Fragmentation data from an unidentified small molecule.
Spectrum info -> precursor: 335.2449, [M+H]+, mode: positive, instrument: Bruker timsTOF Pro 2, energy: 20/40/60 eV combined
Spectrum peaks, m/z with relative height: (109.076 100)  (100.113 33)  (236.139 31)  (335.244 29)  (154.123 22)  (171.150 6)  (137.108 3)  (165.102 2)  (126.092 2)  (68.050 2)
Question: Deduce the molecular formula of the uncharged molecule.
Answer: C18H30N4O2
Question: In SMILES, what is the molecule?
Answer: Cc1n[nH]c(C)c1CC(C)C(=O)NCCC(=O)N1CCCCC1C
Question: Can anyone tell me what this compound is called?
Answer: 3-(3,5-dimethyl-1H-pyrazol-4-yl)-2-methyl-N-[3-(2-methylpiperidin-1-yl)-3-oxopropyl]propanamide
